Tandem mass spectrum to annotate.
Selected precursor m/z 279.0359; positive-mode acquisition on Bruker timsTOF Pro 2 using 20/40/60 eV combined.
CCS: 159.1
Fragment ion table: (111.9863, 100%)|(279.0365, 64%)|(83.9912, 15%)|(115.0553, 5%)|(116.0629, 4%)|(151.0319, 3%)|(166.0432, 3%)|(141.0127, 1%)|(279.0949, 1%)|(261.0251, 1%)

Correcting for [M+H]+, the parent compound comes out at 279.0359 - 1.0073 = 278.0286 Da.
Of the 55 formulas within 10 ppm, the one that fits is C13H11ClN2OS (+2.0 ppm, RDBE 9).
Fragment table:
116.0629 C9H8+, loss of C4H4ClN2OS
115.0553 C9H7+, loss of C4H5ClN2OS
111.9863 C4H2NOS+, loss of C9H10ClN
83.9912 C3H2NS+, loss of C10H10ClNO
The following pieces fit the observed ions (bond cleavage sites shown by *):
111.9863 *C(=O)c1cscn1
83.9912 *c1cscn1
Structure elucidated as N1(C(=O)c2cscn2)CCc2ccc(Cl)cc2C1; its formula is C13H11ClN2OS.
